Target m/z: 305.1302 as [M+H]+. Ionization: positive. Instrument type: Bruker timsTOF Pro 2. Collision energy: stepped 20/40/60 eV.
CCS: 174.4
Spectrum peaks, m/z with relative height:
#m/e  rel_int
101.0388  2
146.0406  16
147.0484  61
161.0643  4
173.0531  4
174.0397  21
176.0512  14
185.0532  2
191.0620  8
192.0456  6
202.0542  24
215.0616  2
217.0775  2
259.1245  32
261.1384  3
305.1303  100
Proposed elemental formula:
C16H17FN2O3
Detected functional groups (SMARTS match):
carboxylic acid, amide, benzene ring, pyridine, aryl fluoride
Output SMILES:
CC(C)CC(NC(=O)c1ccc(F)c2ccncc12)C(=O)O
